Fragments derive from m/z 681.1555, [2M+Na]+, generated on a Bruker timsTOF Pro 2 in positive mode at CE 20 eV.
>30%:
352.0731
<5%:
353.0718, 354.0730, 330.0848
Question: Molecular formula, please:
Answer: C16H15N3O3S
Question: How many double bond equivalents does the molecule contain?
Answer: 11
